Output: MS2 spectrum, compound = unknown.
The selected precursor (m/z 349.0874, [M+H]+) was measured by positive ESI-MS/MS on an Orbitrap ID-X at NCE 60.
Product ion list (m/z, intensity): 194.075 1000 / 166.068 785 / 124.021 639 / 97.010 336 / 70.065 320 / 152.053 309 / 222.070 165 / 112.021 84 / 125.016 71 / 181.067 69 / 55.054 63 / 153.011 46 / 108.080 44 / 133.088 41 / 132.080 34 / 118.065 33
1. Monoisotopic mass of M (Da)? 348.0812
2. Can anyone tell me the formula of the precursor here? C16H18ClN4OS+
3. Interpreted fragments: 222.070 C10H12N3OS+, 194.075 C9H12N3S+, 181.067 C8H11N3S+, 153.011 C6H5N2OS+, 125.016 C5H5N2S+, 108.080 C7H10N+, 70.065 C4H8N+, 55.054 C4H7+
4. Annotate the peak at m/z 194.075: C9H12N3S+
5. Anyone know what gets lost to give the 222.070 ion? C6H6ClN
6. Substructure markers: 70.065 = pyrrolinium (proline/pyrrolidine immonium)
7. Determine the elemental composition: C16H17ClN4OS
8. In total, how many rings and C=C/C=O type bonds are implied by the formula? 10
9. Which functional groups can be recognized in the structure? amide, thioether, benzene ring, pyrrolidine, aryl chloride
10. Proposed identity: N~1~-(4-CHLOROPHENYL)-2-{[6-(1-PYRROLIDINYL)-3-PYRIDAZINYL]SULFANYL}ACETAMIDE
11. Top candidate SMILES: O=C(CSc1ccc(N2CCCC2)nn1)Nc1ccc(Cl)cc1
